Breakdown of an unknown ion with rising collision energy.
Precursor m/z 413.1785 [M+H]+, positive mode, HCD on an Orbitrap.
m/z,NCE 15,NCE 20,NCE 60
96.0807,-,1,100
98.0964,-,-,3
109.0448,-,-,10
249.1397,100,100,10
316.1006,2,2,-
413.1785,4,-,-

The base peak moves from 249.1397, C14H18FN2O+, at the lowest energy to 96.0807, C6H10N+, at the highest.
FORMULA	C22H22F2N4O2
SMILES	O=C(CN1CCCCC1c1nc(-c2ccc(F)cc2)no1)NCc1ccc(F)cc1
NAME	2-{2-[3-(4-FLUOROPHENYL)-1,2,4-OXADIAZOL-5-YL]PIPERIDIN-1-YL}-N-[(4-FLUOROPHENYL)METHYL]ACETAMIDE
